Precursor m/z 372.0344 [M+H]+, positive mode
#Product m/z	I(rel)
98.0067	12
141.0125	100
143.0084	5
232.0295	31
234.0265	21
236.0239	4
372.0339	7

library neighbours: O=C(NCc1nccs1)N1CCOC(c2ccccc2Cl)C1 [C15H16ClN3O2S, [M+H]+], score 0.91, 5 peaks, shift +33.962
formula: C15H15Cl2N3O2S
fragments: 232.0295 C10H12Cl2NO+, 141.0125 C5H5N2OS+, 98.0067 C4H4NS+
smiles: Clc1ccc(C2CN(C(=O)NCc3nccs3)CCO2)cc1Cl
instrument: Bruker timsTOF Pro 2
collision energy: 20 eV
ccs: 178.6
